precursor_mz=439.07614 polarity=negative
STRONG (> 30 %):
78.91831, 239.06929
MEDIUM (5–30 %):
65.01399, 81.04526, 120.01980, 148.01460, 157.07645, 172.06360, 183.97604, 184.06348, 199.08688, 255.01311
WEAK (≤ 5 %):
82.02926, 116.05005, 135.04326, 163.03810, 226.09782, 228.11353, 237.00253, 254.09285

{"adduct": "[M-H]-", "neutral_mass": "440.0848", "formula": "C21H21BrN4O2", "fragments": "239.06929 C13H9N3O2-; 81.04526 C4H5N2-; 78.91831 Br-", "diagnostic_ions": "78.91831 = bromide", "smiles": "Cc1cc(Br)ccc1NC(=O)CN(C)C(=O)c1cc(Cc2ccccc2)[nH]n1", "instrument": "Orbitrap ID-X", "collision_energy": "NCE 60%"}
